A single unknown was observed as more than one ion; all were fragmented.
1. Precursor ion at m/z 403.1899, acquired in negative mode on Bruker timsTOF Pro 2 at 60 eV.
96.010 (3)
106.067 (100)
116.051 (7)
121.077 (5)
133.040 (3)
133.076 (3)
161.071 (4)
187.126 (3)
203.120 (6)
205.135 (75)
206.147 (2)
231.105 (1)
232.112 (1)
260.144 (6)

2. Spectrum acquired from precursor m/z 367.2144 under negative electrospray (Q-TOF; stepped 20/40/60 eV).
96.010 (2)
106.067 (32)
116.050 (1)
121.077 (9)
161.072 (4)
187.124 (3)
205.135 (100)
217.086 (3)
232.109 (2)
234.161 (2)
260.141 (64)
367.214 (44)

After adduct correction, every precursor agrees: 368.2205 from 403.1899 as [M+Cl]-; 368.2217 from 367.2144 as [M-H]-.
FORMULA	C21H28N4O2
FRAGMENTS	from the [M+Cl]- precursor, 205.135 C12H17N2O-, 161.071 C9H9N2O-, 121.077 C7H9N2-, 116.051 C8H6N-, 106.067 C7H8N-
SMILES	N(C(=O)CN(CCC)C(=O)Cn1cnc2c1CCCC2)c1ccccc1C
NAME	N-(2-methylphenyl)-2-[N-propyl-2-(4,5,6,7-tetrahydro-1H-1,3-benzodiazol-1-yl)acetamido]acetamide
